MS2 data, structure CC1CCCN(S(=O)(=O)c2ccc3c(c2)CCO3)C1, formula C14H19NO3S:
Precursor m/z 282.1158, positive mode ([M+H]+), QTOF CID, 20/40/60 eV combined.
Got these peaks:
> 30 %: m/z 183.012; 119.050; 282.116; 91.055
5–30 %: m/z 135.045; 98.097
≤ 5 %: m/z 107.050; 84.081
